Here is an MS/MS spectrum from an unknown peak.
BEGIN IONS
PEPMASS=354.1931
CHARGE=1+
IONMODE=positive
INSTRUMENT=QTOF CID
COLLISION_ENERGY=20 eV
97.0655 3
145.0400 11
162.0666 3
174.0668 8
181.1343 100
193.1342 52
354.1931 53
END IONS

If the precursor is [M+H]+, then M = 354.1931 - 1.0073 = 353.1858 Da.
formula_candidates=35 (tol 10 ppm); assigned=C19H23N5O2; error=+1.8 ppm; rdbe=11
Taking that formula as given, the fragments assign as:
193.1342 C11H17N2O+, loss of C8H7N3O
181.1343 C10H17N2O+, loss of C9H7N3O
174.0668 C9H8N3O+, loss of C10H16N2O
145.0400 C8H5N2O+, loss of C11H19N3O
97.0655 C6H9O+, loss of C13H15N5O
With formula C19H23N5O2, the structure that explains the spectrum is n1cccc2cc(C(=O)NCC3CCCOC3c3ccnn3CC)[nH]c12.
